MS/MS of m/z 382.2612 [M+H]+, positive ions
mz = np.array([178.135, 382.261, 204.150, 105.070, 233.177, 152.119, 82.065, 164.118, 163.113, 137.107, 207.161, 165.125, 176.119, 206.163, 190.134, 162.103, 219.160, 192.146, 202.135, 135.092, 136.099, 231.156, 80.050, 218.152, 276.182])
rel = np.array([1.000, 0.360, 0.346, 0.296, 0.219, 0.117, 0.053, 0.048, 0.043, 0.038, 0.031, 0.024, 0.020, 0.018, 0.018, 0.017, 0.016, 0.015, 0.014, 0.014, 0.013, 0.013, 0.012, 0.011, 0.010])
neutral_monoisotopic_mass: 381.2529
Chemical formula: C22H31N5O
Major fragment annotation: 233.177 C13H21N4+, 204.150 C12H18N3+, 178.135 C10H16N3+, 164.118 C9H14N3+, 152.119 C8H14N3+, 137.107 C8H13N2+, 105.070 C8H9+, 82.065 C5H8N+
What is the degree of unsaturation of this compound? 10
Output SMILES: Cc1ccc(CNC(=O)CN2CCN(c3cc(C)nc(C(C)C)n3)CC2)cc1
Instrument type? Bruker timsTOF Pro 2
CE: 40 eV
CCS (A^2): 209.6
